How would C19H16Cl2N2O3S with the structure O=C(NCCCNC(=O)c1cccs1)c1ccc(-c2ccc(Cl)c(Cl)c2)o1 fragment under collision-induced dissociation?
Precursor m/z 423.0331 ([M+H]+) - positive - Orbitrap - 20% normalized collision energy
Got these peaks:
less abundant | 167.0640 [C8H11N2S+] 168.0479 [C8H10NOS+] 238.9664 [C11H5Cl2O2+] 295.0404 [C14H13Cl2N2O+] 296.0243 [C14H12Cl2NO2+] 339.0296 [C15H13Cl2N2O3+] 423.0332 [C19H17Cl2N2O3S+]
abundant | 110.9898 [C5H3OS+] 211.0537 [C9H11N2O2S+]
